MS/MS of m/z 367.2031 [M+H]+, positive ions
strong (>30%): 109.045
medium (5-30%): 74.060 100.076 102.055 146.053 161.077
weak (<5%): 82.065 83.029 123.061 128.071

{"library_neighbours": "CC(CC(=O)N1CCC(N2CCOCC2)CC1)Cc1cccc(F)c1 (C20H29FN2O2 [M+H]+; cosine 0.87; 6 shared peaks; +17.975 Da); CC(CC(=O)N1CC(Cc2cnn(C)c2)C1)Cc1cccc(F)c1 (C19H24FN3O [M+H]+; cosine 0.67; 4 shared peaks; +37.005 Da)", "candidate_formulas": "C19H27FN2O4 (+0.9 ppm), C13H31N6O2PS (-2.3 ppm), C10H26F4N8S (+5.7 ppm), C14H25F3N6O2 (-9.0 ppm); 49 CHNOPSFCl formulas within 10 ppm", "formula": "C19H27FN2O4", "rdbe": "7", "smiles": "C(c1cccc(F)c1)C(C)CC(=O)N1CCOC(CN(C)CC(=O)O)C1", "instrument": "Bruker timsTOF Pro 2", "collision_energy": "60 eV", "ccs": "182.9"}
